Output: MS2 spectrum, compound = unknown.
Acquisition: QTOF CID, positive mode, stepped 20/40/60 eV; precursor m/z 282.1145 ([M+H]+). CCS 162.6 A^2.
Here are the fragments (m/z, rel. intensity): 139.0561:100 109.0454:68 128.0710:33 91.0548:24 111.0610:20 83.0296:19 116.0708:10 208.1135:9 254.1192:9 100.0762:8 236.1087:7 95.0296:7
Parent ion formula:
C14H17FNO4+
Assign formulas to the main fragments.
208.1135 C12H15FNO+; 139.0561 C8H8FO+; 128.0710 C6H10NO2+; 116.0708 C5H10NO2+; 111.0610 C7H8F+; 109.0454 C7H6F+; 91.0548 C7H7+; 83.0296 C5H4F+
Propose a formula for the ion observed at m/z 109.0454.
C7H6F+
From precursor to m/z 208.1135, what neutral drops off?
C2H2O3
Characteristic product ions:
109.0454 = fluorobenzyl
Give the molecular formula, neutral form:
C14H16FNO4
Substructure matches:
carboxylic acid; amide; benzene ring; aryl fluoride
Give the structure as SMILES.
Fc1ccc(C)cc1OCC(=O)N(CC(=O)O)C1CC1
